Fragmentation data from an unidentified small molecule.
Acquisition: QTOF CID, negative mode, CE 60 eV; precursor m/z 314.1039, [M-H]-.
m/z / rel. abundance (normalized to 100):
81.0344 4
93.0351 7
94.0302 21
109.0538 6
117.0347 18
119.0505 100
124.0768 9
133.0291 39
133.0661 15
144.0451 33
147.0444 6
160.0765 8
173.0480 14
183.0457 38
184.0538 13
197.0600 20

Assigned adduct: [M-H]-. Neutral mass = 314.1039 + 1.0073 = 315.1112 Da.
10 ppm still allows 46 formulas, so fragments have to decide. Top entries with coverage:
C10H17N7O3S -0.6 ppm, 100%
C17H17NO5 +1.6 ppm, 100%
C18H13N5O -2.6 ppm, 100%
Fragment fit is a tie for C17H17NO5 and C18H13N5O. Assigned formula C17H17NO5 (+1.6 ppm, RDBE 10).
Annotated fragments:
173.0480 C10H7NO2-, loss of C7H9O3
160.0765 C10H10NO-, loss of C7H6O4
144.0451 C9H6NO-, loss of C8H10O4
133.0661 C9H9O-, loss of C8H7NO4
133.0291 C8H5O2-, loss of C9H11NO3
124.0768 C7H10NO-, loss of C10H6O4
119.0505 C8H7O-, loss of C9H9NO4
117.0347 C8H5O-, loss of C9H11NO4
94.0302 C5H4NO-, loss of C12H12O4
Correct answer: Cc1oc(CN(C)C(=O)C2COc3ccccc32)cc1C(=O)O with formula C17H17NO5
